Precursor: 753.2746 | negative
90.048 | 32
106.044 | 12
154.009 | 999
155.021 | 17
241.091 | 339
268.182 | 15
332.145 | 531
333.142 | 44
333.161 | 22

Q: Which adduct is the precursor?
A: [2M-H]-
Q: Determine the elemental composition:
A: C18H23N3O4S
Q: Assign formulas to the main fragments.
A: 154.009 C5H4N3OS-; 90.048 C7H6-
Q: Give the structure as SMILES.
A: C1CCC(n2nc(NS(=O)(=O)c3ccc(CC(=O)O)cc3)cc2C)CC1
Q: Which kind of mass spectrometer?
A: Bruker timsTOF Pro 2
Q: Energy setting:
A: 60 eV
Q: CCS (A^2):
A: 258.5
